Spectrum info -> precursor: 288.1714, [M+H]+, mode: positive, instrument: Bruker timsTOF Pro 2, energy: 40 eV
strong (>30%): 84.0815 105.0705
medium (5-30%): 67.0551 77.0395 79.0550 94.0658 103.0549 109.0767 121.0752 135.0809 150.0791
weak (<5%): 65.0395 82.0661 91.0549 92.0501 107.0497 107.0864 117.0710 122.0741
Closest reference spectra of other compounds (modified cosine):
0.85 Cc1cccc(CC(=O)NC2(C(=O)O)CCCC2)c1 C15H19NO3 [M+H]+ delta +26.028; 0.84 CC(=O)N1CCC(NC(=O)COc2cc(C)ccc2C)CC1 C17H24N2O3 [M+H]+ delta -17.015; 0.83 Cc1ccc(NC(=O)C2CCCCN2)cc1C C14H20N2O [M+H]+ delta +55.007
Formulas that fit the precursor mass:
C9H21N9S (+0.2 ppm), C16H21N3O2 (+2.6 ppm), C13H25ClF3N (+4.7 ppm); 14 CHNOPSFCl formulas within 10 ppm
What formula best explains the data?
C16H21N3O2
Notable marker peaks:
77.0395 = phenyl
Groups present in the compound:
primary amine, benzene ring
Identify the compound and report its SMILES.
Cc1ccc(C)c(OCc2nc(C3(N)CCCC3)no2)c1
